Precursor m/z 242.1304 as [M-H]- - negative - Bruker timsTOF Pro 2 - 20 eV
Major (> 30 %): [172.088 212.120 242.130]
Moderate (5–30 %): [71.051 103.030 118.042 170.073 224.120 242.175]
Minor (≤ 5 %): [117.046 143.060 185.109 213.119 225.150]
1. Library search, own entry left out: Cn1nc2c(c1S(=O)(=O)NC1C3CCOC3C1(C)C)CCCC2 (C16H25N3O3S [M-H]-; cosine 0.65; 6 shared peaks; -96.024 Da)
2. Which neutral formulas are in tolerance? C6H19ClFN7 (+0.9 ppm), C14H17N3O (+2.1 ppm), C8H19F2N3O3 (-7.3 ppm), C9H17F4N3 (+7.5 ppm); 8 CHNOPSFCl formulas within 10 ppm
3. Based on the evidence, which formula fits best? C14H17N3O
4. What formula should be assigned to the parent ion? C14H16N3O-
5. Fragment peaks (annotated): 212.120 C13H14N3-, 172.088 C10H10N3-, 170.073 C10H8N3-, 118.042 C6H4N3-, 71.051 C4H7O-
6. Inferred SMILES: CC1(C)C(Nc2ccc(C#N)nc2)C2CCOC21
